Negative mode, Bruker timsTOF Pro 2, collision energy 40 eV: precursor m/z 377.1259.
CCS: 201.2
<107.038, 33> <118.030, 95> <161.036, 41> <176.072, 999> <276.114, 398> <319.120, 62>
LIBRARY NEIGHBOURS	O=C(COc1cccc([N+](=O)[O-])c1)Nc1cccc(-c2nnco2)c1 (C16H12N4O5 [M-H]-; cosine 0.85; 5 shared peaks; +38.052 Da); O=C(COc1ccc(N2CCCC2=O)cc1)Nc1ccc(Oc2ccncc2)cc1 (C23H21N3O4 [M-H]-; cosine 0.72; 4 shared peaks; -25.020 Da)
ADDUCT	[M-H]-
NEUTRAL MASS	378.1328
FORMULA	C20H18N4O4
FRAGMENTS	319.120 C18H15N4O2-, 176.072 C10H10NO2-, 161.036 C8H5N2O2-, 118.030 C7H4NO-
SMILES	O=C(COc1ccc(N2CCCC2=O)cc1)Nc1cccc(-c2nnco2)c1
NAME	N-[3-(1,3,4-oxadiazol-2-yl)phenyl]-2-[4-(2-oxopyrrolidin-1-yl)phenoxy]acetamide
